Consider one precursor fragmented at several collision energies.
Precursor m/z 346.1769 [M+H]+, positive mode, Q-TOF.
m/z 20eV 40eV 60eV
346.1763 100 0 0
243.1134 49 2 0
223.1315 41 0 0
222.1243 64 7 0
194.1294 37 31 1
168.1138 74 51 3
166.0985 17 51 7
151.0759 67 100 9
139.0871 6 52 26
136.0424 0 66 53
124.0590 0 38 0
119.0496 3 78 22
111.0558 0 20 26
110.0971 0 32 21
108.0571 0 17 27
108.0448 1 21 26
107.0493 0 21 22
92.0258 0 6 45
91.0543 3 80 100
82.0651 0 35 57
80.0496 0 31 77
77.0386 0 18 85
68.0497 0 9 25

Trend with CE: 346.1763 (C18H24N3O4+) dominant early, 91.0543 (C7H7+) dominant late.
{"fragments": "222.1243 C11H16N3O2+; 194.1294 C10H16N3O+; 168.1138 C8H14N3O+; 166.0985 C8H12N3O+; 151.0759 C9H11O2+; 139.0871 C7H11N2O+; 119.0496 C8H7O+; 111.0558 C5H7N2O+", "formula": "C18H23N3O4", "smiles": "COc1ccc(OC(C)C(=O)N2CCCC(c3nc(C)no3)C2)cc1", "name": "2-(4-methoxyphenoxy)-1-[3-(3-methyl-1,2,4-oxadiazol-5-yl)piperidin-1-yl]propan-1-one"}
